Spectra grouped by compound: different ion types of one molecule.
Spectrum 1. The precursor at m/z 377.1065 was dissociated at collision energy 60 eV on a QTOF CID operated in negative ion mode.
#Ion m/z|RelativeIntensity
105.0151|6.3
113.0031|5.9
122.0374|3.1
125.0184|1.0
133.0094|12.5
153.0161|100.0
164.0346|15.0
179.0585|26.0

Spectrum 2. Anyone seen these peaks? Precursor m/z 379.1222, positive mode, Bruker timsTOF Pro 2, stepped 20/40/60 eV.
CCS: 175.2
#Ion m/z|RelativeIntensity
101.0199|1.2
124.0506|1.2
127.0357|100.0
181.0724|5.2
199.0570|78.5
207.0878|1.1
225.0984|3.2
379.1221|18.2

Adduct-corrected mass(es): 378.1138 from 377.1065 as [M-H]-; 378.1149 from 379.1222 as [M+H]+.
1. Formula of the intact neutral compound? C17H16F2N4O4
2. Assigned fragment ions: from the [M+H]+ precursor, 225.0984 C9H13N4O3+, 199.0570 C10H9F2O2+, 181.0724 C7H9N4O2+, 127.0357 C7H5F2+
3. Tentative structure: Cn1c(=O)c2c(ncn2CCOC(=O)Cc2cccc(F)c2F)n(C)c1=O
